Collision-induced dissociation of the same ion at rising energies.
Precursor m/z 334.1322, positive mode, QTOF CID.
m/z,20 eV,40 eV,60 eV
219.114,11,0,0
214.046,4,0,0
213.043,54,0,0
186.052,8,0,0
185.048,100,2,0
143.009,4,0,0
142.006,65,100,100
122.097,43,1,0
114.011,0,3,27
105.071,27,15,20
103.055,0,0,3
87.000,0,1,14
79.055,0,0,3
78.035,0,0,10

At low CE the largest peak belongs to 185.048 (C8H10ClN2O+); by high CE, 142.006 (C6H5ClNO+) is largest.
ADDUCT: [M+H]+
FRAGMENTS: 213.043 C9H10ClN2O2+, 185.048 C8H10ClN2O+, 142.006 C6H5ClNO+, 122.097 C8H12N+, 114.011 C5H5ClN+, 105.071 C8H9+, 78.035 C5H4N+
FORMULA: C17H20ClN3O2
SMILES: c1(C(=O)NC(C)C(=O)NCCc2ccccc2)cc(Cl)cn1C
